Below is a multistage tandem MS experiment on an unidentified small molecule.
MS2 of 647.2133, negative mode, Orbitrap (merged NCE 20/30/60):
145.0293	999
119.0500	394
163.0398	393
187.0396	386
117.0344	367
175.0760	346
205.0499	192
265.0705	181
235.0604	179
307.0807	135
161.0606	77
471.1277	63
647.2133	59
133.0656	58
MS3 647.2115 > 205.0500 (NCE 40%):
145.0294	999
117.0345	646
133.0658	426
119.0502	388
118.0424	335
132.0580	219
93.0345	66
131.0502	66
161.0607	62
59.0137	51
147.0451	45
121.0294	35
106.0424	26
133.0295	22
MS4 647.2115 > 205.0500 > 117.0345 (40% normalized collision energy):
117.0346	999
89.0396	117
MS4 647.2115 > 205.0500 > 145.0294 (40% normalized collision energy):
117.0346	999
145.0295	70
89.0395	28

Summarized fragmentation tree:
C35H35O12- -(C24H26O8)-> C11H9O4- -(C3H4O3)-> C8H5O-
C35H35O12- -(C24H26O8)-> C11H9O4- -(C2H4O2)-> C9H5O2-
1. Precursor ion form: [M-H]-
2. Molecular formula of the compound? C35H36O12
3. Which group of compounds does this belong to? Phenylpropanoids and polyketides > Cinnamic acids and derivatives > Hydroxycinnamic acids and derivatives
4. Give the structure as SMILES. CC1CC(OC2OC(COC(=O)C=Cc3ccc(O)cc3)C(OC(=O)C=Cc3ccc(O)cc3)C(O)C2O)Cc2cc(O)cc(O)c21
5. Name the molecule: feroxin B
